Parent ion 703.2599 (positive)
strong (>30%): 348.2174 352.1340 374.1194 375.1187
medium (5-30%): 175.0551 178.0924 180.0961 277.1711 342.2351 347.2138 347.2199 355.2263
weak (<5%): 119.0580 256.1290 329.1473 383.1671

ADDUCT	[2M+H]+
FORMULA	C16H21N3O4S
SMILES	[nH]1c(=O)n(CC(=O)N2CCC(CS(C)(=O)=O)CC2)c2ccccc12
INSTRUMENT	Bruker timsTOF Pro 2
COLLISION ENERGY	40 eV
CCS	241.7
